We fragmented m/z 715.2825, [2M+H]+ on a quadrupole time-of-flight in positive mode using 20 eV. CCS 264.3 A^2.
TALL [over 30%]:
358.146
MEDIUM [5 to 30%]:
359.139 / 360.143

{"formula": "C16H19N7OS"}
